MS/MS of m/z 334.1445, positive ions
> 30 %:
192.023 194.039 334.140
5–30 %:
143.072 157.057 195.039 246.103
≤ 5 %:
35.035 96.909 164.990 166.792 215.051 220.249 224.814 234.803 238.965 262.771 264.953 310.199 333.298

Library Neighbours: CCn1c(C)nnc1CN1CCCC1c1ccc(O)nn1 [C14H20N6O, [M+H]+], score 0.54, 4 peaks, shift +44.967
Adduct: [M+H]+
Formula: C16H20ClN5O
Precursor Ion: C16H21ClN5O+
Smiles: Cc1c(C(=O)N2CCC(CN)CC2)nnn1-c1ccccc1Cl
Instrument: Bruker timsTOF Pro 2
Collision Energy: 20/40/60 eV combined
Ccs: 243.1
